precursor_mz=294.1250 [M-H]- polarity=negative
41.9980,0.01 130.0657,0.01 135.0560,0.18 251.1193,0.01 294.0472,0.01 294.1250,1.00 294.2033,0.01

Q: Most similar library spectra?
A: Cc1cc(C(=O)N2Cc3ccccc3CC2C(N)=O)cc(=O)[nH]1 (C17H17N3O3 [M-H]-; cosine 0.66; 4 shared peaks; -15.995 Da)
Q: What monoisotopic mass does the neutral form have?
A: 295.1321
Q: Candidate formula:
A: C17H17N3O2
Q: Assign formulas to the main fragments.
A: 135.0560 C7H7N2O-
Q: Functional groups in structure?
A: amide, secondary amine, benzene ring
Q: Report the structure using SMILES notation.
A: NC(=O)c1ccc(NC(=O)C2Cc3ccccc3CN2)cc1
Q: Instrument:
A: Orbitrap ID-X
Q: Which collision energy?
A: NCE 20%
